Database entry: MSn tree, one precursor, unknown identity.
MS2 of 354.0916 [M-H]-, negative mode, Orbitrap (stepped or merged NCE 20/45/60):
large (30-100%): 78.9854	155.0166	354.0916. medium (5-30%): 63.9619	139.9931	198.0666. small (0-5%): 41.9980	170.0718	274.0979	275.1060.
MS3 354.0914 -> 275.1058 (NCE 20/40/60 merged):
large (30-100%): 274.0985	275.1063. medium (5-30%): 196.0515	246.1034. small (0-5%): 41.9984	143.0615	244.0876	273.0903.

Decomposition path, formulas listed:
C18H16N3O3S- -(CH3O2S)-> C17H13N3O-
FORMULA	C18H17N3O3S
SMILES	Cn1ccnc1-c1cccc(NC(=O)c2ccc(S(C)(=O)=O)cc2)c1
